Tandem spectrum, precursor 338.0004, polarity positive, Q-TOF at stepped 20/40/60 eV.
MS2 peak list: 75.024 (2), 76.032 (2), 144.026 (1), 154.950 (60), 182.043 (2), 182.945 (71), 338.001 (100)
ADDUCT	[M+H]+
NEUTRAL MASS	336.9925
FORMULA	C12H11BrF3NO2
SMILES	O=C(c1cccc(Br)c1)N1CCC(O)(C(F)(F)F)C1
